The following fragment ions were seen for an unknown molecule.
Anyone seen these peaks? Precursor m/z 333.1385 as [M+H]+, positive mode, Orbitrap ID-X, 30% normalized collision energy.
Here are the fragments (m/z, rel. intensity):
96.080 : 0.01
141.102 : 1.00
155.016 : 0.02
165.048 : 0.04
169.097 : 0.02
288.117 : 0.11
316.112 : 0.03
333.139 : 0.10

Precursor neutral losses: CH3NO (formamide (or NH3 + CO)) to 288.117
Candidate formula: C16H20N4O2S
Give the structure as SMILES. O=C(CN1CCC(C(N)=O)CC1)Nc1nc2ccc(C)cc2s1
